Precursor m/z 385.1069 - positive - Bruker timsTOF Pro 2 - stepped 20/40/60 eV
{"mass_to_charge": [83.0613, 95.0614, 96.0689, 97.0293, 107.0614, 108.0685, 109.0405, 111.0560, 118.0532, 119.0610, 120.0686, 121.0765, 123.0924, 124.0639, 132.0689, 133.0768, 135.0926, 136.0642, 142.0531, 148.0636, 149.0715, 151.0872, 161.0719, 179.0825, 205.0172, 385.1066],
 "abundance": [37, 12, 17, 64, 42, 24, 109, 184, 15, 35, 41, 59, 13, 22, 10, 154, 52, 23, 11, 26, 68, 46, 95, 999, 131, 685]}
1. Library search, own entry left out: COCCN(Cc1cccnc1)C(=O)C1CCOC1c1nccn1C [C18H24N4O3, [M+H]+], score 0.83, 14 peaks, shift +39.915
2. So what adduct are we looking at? [M+H]+
3. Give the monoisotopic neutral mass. 384.0989
4. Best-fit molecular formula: C19H17ClN4O3
5. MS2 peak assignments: 205.0172 C10H6ClN2O+; 133.0768 C8H9N2+; 111.0560 C5H7N2O+
6. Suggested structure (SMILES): Cc1cc(Cl)cc2cc(-c3noc(C4CCOC4c4nccn4C)n3)oc12
